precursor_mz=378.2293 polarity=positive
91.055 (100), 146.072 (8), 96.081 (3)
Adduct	[M+H]+
Formula	C22H27N5O
Fragments	146.072 C8H8N3+, 96.081 C6H10N+, 91.055 C7H7+
Diagnostic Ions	91.055 = benzyl/tropylium
Groups	amide; tertiary amine; benzene ring; pyridine; pyrrolidine; pyrazole
Smiles	Cc1cc(C(=O)NC(C)C2CCN(Cc3ccccc3)C2)c2cnn(C)c2n1
Instrument	Bruker timsTOF Pro 2
Collision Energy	60 eV
Ccs	199.5
